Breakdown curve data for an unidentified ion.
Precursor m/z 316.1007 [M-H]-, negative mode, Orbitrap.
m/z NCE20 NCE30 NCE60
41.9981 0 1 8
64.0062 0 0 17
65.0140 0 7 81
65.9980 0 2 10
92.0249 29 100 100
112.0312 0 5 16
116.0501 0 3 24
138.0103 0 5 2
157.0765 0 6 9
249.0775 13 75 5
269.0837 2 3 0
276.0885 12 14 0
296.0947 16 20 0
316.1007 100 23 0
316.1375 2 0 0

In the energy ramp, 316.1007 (C15H12F2N5O-) starts as the base peak and 92.0249 (C4H2N3-) ends as it.
Q: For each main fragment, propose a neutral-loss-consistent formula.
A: 296.0947 C15H11FN5O-, 276.0885 C15H10N5O-, 249.0775 C14H9N4O-, 112.0312 C4H3FN3-, 92.0249 C4H2N3-, 65.0140 C3HN2-, 64.0062 C3N2-
Q: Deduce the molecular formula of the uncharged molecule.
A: C15H13F2N5O
Q: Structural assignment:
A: c1(NC(=O)c2cn(-c3ccccc3)nc2C)cnn(C(F)F)c1
